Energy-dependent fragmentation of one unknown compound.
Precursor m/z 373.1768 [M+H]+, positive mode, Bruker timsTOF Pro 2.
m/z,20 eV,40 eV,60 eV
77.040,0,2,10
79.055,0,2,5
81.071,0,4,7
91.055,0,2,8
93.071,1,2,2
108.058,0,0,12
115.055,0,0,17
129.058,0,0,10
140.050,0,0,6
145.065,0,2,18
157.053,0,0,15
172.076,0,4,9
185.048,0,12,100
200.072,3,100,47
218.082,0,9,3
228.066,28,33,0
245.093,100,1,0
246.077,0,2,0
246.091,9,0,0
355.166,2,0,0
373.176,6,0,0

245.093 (C13H13N2O3+) is most intense at low collision energy but is overtaken by 185.048 (C11H7NO2+) at high collision energy.
formula	C20H24N2O5
smiles	COc1cccc(Oc2ccc(C(=O)NC3(CCO)CCOCC3)nc2)c1
